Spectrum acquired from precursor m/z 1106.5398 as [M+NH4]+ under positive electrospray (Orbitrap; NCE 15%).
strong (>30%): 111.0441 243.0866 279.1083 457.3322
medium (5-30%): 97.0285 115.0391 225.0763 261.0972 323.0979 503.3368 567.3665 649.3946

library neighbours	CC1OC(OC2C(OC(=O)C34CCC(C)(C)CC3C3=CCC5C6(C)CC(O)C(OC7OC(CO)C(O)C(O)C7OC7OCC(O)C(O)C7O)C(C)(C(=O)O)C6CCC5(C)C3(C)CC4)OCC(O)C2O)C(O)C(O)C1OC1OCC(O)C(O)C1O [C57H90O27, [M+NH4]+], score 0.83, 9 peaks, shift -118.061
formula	C52H80O24
fragments	279.1083 C11H19O8+; 243.0866 C11H15O6+; 97.0285 C5H5O2+
class	Terpene glycosides
np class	Terpenoids; Triterpenoids
smiles	CC1OC(OC2C(OC(=O)C34CCC(C)(C)CC3C3=CCC5C6(C)CC(O)C(OC7OC(C(=O)O)C(O)C(O)C7O)C(C)(C(=O)O)C6CCC5(C)C3(C)CC4)OCC(O)C2O)C(O)C(O)C1OC1OCC(O)C(O)C1O
name	3-GluA-28-Xyl(1-4)Rha(1-2)Ara Medicagenic acid (NMR)
main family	Fabaceae
